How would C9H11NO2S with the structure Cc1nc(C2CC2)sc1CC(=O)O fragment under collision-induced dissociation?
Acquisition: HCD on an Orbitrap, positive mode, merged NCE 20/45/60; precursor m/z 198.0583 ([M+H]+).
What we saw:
44.9792:4 68.0492:4 70.9947:19 85.0104:15 86.0182:3 97.0105:2[C5H5S+] 113.0054:2 120.0807:3 125.0292:4[C6H7NS+] 138.0370:41[C7H8NS+] 152.0527:15[C8H10NS+] 153.0604:55[C8H11NS+] 180.0480:3[C9H10NOS+] 198.0582:100[C9H12NO2S+]
